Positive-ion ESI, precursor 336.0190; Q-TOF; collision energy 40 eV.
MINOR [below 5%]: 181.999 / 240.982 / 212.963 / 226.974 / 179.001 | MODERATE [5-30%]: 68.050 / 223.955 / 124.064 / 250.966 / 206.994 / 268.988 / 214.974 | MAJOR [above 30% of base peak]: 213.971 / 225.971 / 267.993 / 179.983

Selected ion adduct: [M+H]+. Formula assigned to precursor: C12H10ClF3N3OS+. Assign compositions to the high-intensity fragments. 267.993 C8H6ClF3N3S+; 225.971 C7H4ClF3NS+; 223.955 C7H2ClF3NS+; 213.971 C6H4ClF3NS+; 124.064 C6H8N2O+. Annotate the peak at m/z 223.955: C7H2ClF3NS+. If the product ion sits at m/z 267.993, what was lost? C4H4O. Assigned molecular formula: C12H9ClF3N3OS. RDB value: 8. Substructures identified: thioether; pyridine; trifluoromethyl; aryl chloride. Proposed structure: FC(F)(F)c1cnc(SCc2noc(C3CC3)n2)c(Cl)c1. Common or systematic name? 3-chloro-2-{[(5-cyclopropyl-1,2,4-oxadiazol-3-yl)methyl]sulfanyl}-5-(trifluoromethyl)pyridine.
